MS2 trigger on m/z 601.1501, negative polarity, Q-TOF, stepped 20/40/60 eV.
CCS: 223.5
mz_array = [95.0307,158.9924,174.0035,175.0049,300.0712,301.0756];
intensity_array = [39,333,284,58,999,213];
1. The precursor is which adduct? [2M-H]-
2. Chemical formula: C13H16FNO4S
3. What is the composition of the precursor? C26H31F2N2O8S2-
4. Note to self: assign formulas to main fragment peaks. 300.0712 C13H15FNO4S-, 174.0035 C6H5FNO2S-, 158.9924 C6H4FO2S-
5. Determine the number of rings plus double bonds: 6
6. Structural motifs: carboxylic acid; sulfonamide; benzene ring; aryl fluoride
7. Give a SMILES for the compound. c1ccc(F)cc1S(=O)(=O)NC1(C(=O)O)CCCCC1
